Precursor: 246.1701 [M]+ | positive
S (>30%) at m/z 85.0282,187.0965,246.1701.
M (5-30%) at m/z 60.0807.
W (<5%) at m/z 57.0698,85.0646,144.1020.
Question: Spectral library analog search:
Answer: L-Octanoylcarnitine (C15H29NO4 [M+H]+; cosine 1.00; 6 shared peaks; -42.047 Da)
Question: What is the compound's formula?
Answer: C12H24NO4+
Question: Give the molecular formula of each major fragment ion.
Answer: 187.0965 C9H15O4+, 85.0646 C5H9O+, 85.0282 C4H5O2+, 60.0807 C3H10N+
Question: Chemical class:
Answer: Organonitrogen compounds / Quaternary ammonium salts
Question: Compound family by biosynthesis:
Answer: Fatty acids > Fatty esters > Fatty acyl carnitines
Question: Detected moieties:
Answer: carboxylic acid, ester, quaternary ammonium
Question: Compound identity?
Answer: isovaleryl-l-carnitine
Question: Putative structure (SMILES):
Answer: CC(C)CC(=O)OC(CC(=O)O)C[N+](C)(C)C
Question: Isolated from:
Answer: Panax ginseng
Question: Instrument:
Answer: Orbitrap ID-X
Question: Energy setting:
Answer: NCE 20%
